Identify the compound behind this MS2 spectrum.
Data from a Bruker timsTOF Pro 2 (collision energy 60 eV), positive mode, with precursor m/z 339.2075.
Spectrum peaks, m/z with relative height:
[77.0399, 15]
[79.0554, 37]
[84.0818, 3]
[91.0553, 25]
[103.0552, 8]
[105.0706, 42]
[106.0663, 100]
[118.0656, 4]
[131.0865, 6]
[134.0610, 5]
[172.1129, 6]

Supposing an [M+H]+ ion, M works out to 339.2075 - 1.0073 = 338.2002 Da.
Accurate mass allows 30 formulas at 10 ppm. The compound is C21H26N2O2 (+2.4 ppm, 10 rings plus double bonds).
With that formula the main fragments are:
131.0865 C10H11+, loss of C11H16N2O2
106.0663 C7H8N+, loss of C14H19NO2
105.0706 C8H9+, loss of C13H18N2O2
103.0552 C8H7+, loss of C13H20N2O2
91.0553 C7H7+, loss of C14H20N2O2; benzyl/tropylium
79.0554 C6H7+, loss of C15H20N2O2
77.0399 C6H5+, loss of C15H22N2O2; phenyl
For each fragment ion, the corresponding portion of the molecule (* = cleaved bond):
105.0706 *CCc1ccccc1
103.0552 *CCc1ccccc1
91.0553 *Cc1ccccc1
Output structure NC(=O)C(c1ccccc1)N1CCC(OCCc2ccccc2)CC1, formula C21H26N2O2.
